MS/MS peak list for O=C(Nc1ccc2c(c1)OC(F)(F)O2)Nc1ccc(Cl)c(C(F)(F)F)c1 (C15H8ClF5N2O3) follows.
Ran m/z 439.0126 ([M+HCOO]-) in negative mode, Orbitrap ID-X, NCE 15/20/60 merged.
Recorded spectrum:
78.035|0.04 C5H4N-, 106.030|0.12 C6H4NO-, 172.022|0.05 C7H4F2NO2-, 193.999|0.88 C7H4ClF3N-, 393.006|1.00 C15H7ClF5N2O3-
